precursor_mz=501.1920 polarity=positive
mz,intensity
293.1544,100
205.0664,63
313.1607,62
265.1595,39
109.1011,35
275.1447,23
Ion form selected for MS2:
[M+H]+
Formula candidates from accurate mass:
C27H29FO8 (+0.2 ppm), C25H31F3O5S (+0.6 ppm), C17H35F3N2O7S2 (+1.9 ppm), C18H36Cl2F2N2O7 (-4.1 ppm), C20H34F2N2O6S2 (+4.2 ppm); 186 CHNOPSFCl formulas within 5 ppm
MolecularFormula:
C25H31F3O5S
Major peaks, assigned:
313.1607 C17H23F2O3+, 275.1447 C17H20FO2+, 265.1595 C16H22FO2+, 205.0664 C12H10FO2+, 109.1011 C8H13+
To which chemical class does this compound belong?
Lipids and lipid-like molecules > Steroids and steroid derivatives > Steroid esters
Predicted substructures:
ester; ketone; alcohol; thioether; steroid-type tetracycle
Structure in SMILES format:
CCC(=O)OC1(C(=O)SCF)C(C)CC2C3CC(F)C4=CC(=O)C=CC4(C)C3(F)C(O)CC21C
What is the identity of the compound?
Fluticasone propionate
Instrument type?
Orbitrap ID-X
Collision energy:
NCE 20
